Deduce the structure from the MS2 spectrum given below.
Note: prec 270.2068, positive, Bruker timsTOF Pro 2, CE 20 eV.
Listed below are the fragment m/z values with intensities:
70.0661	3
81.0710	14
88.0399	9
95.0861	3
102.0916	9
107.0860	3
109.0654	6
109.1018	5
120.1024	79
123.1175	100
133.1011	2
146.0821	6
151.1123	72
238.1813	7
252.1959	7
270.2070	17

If [M+H]+ is correct, the neutral compound is 270.2068 - 1.0073 = 269.1995 Da.
Mass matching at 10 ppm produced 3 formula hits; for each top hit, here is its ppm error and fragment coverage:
C15H27NO3 +1.6 ppm, 95%
C8H24FN7O2 +7.3 ppm, 52%
C13H24FN5 -7.6 ppm, 36%
Assigning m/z 123.1175 as C9H15+ works for C15H27NO3; the same peak has no subformula in C8H24FN7O2.
The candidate C15H27NO3 wins on explained fragment intensity; error +1.6 ppm, RDBE 3.
Given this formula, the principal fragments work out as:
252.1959 C15H26NO2+, loss of water (H2O)
238.1813 C14H24NO2+, loss of methanol (CH4O)
151.1123 C10H15O+, loss of C5H13NO2
123.1175 C9H15+, loss of C6H13NO3
120.1024 C5H14NO2+, loss of C10H14O
102.0916 C5H12NO+, loss of C10H16O2
81.0710 C6H9+, loss of C9H19NO3
Here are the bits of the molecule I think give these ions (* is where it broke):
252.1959 *C(COC)CN(C)C(=O)C1C(C=C(C)C)C1(C)C
238.1813 *CC(O)CN(C)C(=O)C1C(C=C(C)C)C1(C)C
151.1123 *C(=O)C1C(C=C(C)C)C1(C)C
123.1175 *C1C(C=C(C)C)C1(C)C
The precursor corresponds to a C15H27NO3 species with structure COCC(O)CN(C)C(=O)C1C(C=C(C)C)C1(C)C.
